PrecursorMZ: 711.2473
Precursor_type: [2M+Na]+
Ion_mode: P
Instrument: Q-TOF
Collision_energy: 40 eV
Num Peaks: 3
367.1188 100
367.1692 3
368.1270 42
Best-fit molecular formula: C17H20N4O2S
